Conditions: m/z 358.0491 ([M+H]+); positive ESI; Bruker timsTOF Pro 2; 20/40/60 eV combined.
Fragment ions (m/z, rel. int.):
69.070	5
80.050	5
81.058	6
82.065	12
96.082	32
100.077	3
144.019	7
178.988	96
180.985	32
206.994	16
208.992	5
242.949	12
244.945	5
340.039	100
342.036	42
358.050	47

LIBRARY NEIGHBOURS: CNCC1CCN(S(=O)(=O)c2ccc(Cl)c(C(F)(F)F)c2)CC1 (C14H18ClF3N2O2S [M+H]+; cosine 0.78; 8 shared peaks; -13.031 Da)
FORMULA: C13H15ClF3NO3S
FRAGMENTS: 340.039 C13H14ClF3NO2S+, 178.988 C7H3ClF3+, 96.082 C6H10N+
NEUTRAL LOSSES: H2O (water) to 340.039
SMILES: CC1CN(S(=O)(=O)c2ccc(C(F)(F)F)cc2Cl)CC1CO
